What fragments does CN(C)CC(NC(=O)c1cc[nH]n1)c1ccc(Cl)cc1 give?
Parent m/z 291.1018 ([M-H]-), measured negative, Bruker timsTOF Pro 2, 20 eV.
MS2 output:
W [below 5%]	223.0657	109.0407
M [5-30%]	228.0336
S [above 30% of base peak]	291.1029	246.0446	233.0364
